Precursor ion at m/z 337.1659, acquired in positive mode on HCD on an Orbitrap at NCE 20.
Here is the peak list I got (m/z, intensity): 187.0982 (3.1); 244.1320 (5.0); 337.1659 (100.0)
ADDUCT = [M+H]+
FORMULA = C19H20N4O2
FRAGMENTS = 187.0982 C10H11N4+
RDBE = 12
SMILES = n1ccc(-c2cc(CNC(=O)C(C)Oc3ccccc3)n(C)n2)cc1
